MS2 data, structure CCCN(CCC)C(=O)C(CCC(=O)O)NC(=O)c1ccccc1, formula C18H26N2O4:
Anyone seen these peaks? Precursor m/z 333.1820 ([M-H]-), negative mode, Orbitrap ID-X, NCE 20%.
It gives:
m/z	333.1807	232.0607	121.0291	261.1598	120.0451	188.0712	71.0134	289.1912	160.0400	170.0607	168.1389
RelativeIntensity	1.00	0.33	0.27	0.14	0.11	0.09	0.08	0.05	0.05	0.04	0.02
ion	C18H25N2O4-	C12H10NO4-	-	C15H21N2O2-	C7H6NO-	C11H10NO2-	C3H3O2-	C17H25N2O2-	C9H6NO2-	C11H8NO-	C10H18NO-
